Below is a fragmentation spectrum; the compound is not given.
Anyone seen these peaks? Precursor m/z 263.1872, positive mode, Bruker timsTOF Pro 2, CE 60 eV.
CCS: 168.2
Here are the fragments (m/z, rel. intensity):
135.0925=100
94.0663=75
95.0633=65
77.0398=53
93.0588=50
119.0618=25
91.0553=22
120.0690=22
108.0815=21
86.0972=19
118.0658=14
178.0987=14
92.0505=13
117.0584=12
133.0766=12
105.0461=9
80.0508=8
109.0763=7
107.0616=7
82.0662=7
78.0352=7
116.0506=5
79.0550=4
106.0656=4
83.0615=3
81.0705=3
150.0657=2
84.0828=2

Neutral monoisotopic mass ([M+H]+): 263.1872 - 1.0073 = 262.1799 Da
Tolerance 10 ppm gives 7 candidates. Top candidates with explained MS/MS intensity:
C14H22N4O +2.1 ppm, 89%
C11H23FN4O2 -2.2 ppm, 44%
C12H27N2O2P -4.2 ppm, 29%
C7H19FN10 +8.0 ppm, 65%
The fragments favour C14H22N4O (+2.1 ppm; RDBE 6).
My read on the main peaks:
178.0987 C9H12N3O+, loss of piperidine (C5H11N)
135.0925 C8H11N2+, loss of C6H12N2O
120.0690 C7H8N2+, loss of C7H15N2O
119.0618 C7H7N2+, loss of C7H16N2O
118.0658 C8H8N+, loss of C6H15N3O
108.0815 C7H10N+, loss of C7H13N3O
94.0663 C6H8N+, loss of C8H15N3O
93.0588 C6H7N+, loss of C8H16N3O
86.0972 C5H12N+, loss of C9H11N3O
Substructure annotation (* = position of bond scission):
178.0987 *C(=O)NC1CCc2[nH]nc(C)c2C1
135.0925 *C1CCc2[nH]nc(C)c2C1
120.0690 *c1n[nH]c2c1CC(*)CC2
119.0618 *c1n[nH]c2c1CC(*)CC2
Annotation: Cc1n[nH]c2c1CC(NC(=O)N1CCCCC1)CC2, C14H22N4O
